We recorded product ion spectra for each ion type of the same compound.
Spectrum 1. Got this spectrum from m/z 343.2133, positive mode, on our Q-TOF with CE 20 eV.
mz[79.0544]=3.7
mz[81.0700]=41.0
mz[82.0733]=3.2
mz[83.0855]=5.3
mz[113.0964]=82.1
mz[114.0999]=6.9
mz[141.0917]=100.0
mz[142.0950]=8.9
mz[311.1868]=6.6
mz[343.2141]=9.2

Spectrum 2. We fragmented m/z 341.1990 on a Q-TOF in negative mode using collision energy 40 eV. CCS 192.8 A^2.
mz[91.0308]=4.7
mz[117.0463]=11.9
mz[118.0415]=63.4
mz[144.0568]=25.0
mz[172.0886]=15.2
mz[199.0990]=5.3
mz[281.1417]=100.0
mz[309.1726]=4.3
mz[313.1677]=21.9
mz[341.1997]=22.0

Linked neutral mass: 342.2060 from 343.2133 as [M+H]+; 342.2063 from 341.1990 as [M-H]-
Question: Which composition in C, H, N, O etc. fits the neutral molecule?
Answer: C19H26N4O2
Question: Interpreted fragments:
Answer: from the [M+H]+ precursor, 311.1868 C18H23N4O+; 141.0917 C8H13O2+; 113.0964 C7H13O+; 83.0855 C6H11+; 81.0700 C6H9+
Question: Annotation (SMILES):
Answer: C1(Nc2ccc(C#N)cn2)CCN(C(=O)C2(CCOC)CCC2)CC1
